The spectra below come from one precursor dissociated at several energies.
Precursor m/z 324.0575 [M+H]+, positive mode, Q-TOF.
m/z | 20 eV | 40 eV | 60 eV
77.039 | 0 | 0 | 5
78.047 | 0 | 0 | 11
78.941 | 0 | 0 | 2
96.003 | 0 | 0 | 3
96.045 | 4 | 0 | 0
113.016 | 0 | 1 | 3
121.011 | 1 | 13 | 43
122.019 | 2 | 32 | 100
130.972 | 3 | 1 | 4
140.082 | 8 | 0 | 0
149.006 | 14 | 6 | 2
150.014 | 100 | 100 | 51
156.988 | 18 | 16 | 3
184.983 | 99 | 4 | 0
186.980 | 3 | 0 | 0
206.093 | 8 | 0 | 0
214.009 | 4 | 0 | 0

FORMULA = C14H14ClN3O2S
SMILES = c1cc(Cl)sc1C1CC1C(=O)NCc1nc(C2CC2)no1
NAME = (1R,2R)-2-(5-chlorothiophen-2-yl)-N-[(3-cyclopropyl-1,2,4-oxadiazol-5-yl)methyl]cyclopropane-1-carboxamide
